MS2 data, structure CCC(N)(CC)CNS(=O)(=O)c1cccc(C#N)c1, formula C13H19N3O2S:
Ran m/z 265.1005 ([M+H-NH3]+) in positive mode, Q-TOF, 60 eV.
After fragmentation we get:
102.0338 (100), 75.0222 (43), 130.0394 (12), 74.0142 (11), 76.0153 (4), 152.0645 (3), 115.0552 (2)
Collision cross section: 161.9
